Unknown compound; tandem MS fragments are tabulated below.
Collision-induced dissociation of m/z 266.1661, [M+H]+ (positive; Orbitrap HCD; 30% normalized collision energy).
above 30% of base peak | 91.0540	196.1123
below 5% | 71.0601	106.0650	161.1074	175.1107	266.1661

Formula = C17H19N3
Smiles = c1ccc(CN(CC2=NCCN2)c2ccccc2)cc1
Name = antazoline
